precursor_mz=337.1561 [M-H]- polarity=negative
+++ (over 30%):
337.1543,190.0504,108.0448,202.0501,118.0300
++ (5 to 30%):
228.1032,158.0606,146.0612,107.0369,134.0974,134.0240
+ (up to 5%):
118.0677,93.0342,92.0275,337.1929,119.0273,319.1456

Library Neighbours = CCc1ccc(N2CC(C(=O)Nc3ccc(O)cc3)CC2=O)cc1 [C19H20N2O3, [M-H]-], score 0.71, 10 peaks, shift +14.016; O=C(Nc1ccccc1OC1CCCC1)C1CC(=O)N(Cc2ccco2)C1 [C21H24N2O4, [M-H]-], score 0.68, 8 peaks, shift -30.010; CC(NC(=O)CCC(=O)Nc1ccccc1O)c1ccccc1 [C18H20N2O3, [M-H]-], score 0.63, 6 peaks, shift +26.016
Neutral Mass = 338.1630
Formula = C20H22N2O3
Fragments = 202.0501 C11H8NO3-, 190.0504 C10H8NO3-, 108.0448 C6H6NO-
Smiles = CC(C)c1cccc(N2CC(C(=O)Nc3ccccc3O)CC2=O)c1
Instrument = Bruker timsTOF Pro 2
Collision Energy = 20/40/60 eV combined
Ccs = 198.2
